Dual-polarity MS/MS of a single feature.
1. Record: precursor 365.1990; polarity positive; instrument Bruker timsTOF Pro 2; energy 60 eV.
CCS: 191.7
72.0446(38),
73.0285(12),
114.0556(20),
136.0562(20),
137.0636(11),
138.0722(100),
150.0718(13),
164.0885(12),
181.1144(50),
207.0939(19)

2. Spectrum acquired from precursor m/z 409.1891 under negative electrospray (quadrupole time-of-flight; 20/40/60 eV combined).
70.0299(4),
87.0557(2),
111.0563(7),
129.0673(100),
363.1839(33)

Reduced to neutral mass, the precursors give 364.1917 from 365.1990 as [M+H]+; 364.1909 from 409.1891 as [M+HCOO]-.
Formula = C18H25FN4O3
Fragments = from the [M+HCOO]- precursor, 363.1839 C18H24FN4O3-, 129.0673 C5H9N2O2-, 111.0563 C5H7N2O-, 70.0299 C3H4NO-
Name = 3-acetamido-N-{3-[4-(4-fluorophenyl)piperazin-1-yl]-3-oxopropyl}propanamide
Smiles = c1(F)ccc(N2CCN(C(=O)CCNC(=O)CCNC(C)=O)CC2)cc1
